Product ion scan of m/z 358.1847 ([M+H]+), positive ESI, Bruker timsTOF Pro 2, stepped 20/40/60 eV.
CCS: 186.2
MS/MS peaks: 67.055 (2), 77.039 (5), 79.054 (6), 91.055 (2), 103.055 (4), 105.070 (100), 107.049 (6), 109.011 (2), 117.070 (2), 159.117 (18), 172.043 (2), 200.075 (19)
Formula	C21H27NO2S
Groups	secondary amine; benzene ring
Smiles	CCS(=O)(=O)c1ccc(CNC(Cc2ccccc2C)C2CC2)cc1
